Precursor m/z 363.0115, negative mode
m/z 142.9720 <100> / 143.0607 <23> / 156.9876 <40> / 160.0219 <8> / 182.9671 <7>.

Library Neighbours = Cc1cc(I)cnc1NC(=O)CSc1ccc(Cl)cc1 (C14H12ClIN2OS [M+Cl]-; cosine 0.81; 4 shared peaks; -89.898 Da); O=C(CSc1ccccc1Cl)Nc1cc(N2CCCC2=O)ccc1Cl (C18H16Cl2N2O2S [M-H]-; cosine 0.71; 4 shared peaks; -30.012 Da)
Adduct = [M+Cl]-
Neutral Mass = 328.0437
Candidate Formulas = C10H10ClFN8S (-0.2 ppm), C13H11F2N2O4P (-1.1 ppm), C7H17Cl2F2N4O2P (-4.0 ppm), C17H12O5S (+4.7 ppm), C17H13ClN2OS (-4.9 ppm); 51 CHNOPSFCl formulas within 5 ppm
Formula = C17H13ClN2OS
Smiles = O=C(CSc1ccc(Cl)cc1)Nc1cccc2ncccc12
Instrument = Orbitrap ID-X
Collision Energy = NCE 60
